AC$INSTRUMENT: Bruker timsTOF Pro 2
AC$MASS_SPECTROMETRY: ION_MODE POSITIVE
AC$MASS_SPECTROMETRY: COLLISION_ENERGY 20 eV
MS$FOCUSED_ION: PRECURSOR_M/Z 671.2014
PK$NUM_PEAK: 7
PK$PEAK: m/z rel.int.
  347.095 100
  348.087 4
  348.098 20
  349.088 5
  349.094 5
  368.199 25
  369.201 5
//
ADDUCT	[2M+Na]+
FORMULA	C17H16N4OS
RDBE	12
